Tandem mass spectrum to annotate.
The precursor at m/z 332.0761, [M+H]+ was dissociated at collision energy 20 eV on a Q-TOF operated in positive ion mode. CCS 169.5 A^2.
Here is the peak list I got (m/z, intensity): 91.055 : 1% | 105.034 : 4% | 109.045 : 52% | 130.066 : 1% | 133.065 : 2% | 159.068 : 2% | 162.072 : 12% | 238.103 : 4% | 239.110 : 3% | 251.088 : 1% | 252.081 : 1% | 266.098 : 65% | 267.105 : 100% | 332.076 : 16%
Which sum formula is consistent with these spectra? C17H14FNO3S
Deduced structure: O=S(=O)(Cc1cccc(F)c1)Cc1cc(-c2ccccc2)on1
Any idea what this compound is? 3-{[(3-fluorophenyl)methanesulfonyl]methyl}-5-phenyl-1,2-oxazole
